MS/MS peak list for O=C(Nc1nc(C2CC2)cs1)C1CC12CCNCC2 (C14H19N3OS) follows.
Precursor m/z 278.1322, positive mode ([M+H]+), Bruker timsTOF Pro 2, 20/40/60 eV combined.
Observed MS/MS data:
Dominant, above 30% of base peak: 138.092 [C8H12NO+], 141.049 [C6H9N2S+], 249.106 [C13H17N2OS+], 278.133 [C14H20N3OS+]
Intermediate, 5-30%: 81.070 [C6H9+], 109.065 [C7H9O+], 113.017 [C4H5N2S+], 167.028 [C7H7N2OS+]
CCS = 164.6
